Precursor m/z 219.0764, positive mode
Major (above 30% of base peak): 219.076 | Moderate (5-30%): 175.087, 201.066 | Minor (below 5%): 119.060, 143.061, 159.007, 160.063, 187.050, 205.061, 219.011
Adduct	[M+H]+
Neutral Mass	218.0691
Formula	C11H10N2O3
Smiles	n1cc(C(=O)O)c(OC)n1-c1ccccc1
Instrument	Orbitrap ID-X
Collision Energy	NCE 20
